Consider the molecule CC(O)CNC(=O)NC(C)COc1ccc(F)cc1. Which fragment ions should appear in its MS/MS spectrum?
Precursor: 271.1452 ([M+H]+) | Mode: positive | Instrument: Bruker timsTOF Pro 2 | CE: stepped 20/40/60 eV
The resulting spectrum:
- s [>30%]: 76.076 [C3H10NO+]	125.040 [C7H6FO+]	153.072 [C9H10FO+]	170.098 [C9H13FNO+]
- m [5-30%]: 83.030 [C5H4F+]	95.030 [C6H4F+]	97.045 [C6H6F+]	111.024 [C6H4FO+]
CCS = 162.5
